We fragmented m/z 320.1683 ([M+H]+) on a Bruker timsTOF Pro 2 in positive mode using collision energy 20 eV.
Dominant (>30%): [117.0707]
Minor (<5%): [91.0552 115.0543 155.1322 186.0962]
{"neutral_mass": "319.1606", "precursor_ion": "C18H26NO2S+", "fragments": "117.0707 C9H9+; 115.0543 C9H7+", "formula": "C18H25NO2S", "rdbe": "7", "groups": "amide, benzene ring, piperidine", "smiles": "CC1CCN(C(=O)C(C)S(=O)CC=Cc2ccccc2)CC1"}
